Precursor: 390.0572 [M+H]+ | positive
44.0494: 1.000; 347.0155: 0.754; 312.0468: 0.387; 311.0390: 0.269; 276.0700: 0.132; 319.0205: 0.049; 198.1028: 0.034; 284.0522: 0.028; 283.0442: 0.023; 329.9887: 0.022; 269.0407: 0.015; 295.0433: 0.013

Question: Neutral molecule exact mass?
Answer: 389.0498
Question: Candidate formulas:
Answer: C19H14Cl2FN3O (+0.3 ppm), C9H8F5N7O5 (-2.0 ppm), C7H16ClF4N7OS2 (+4.3 ppm); 98 CHNOPSFCl formulas within 5 ppm
Question: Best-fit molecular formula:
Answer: C19H14Cl2FN3O
Question: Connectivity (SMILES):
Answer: CC1Cc2c([nH]c3cc(Cl)c(F)cc23)C2(N1)C(=O)Nc1ccc(Cl)cc12
Question: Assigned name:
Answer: Cipargamin
Question: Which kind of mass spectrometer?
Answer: Orbitrap ID-X
Question: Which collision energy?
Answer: NCE 30%
